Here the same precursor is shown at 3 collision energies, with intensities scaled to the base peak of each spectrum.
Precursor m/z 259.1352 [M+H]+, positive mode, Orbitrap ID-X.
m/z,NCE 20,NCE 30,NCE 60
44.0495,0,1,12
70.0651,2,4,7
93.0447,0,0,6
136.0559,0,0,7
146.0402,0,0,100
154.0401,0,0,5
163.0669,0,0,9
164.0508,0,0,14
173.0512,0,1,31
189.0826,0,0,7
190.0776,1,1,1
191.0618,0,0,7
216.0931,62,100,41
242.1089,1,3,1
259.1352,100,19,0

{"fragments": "216.0931 C12H11FN3+; 173.0512 C10H6FN2+; 44.0495 C2H6N+", "formula": "C14H15FN4", "smiles": "Fc1ccc(-c2cncc(N3CCNCC3)n2)cc1"}
